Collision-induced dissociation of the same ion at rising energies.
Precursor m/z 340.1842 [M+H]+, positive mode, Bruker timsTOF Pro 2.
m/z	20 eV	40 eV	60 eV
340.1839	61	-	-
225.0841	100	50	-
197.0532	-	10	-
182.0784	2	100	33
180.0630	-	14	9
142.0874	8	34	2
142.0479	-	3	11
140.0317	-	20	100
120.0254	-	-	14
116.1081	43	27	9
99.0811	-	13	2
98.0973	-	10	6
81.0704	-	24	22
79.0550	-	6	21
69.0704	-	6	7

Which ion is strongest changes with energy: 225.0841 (C11H11F2N2O+) at the low end, 140.0317 (C7H4F2N+) at the high end.
formula: C17H23F2N3O2
smiles: O=C(NC1CCN(c2c(F)cccc2F)C1)N1CCC(CO)CC1
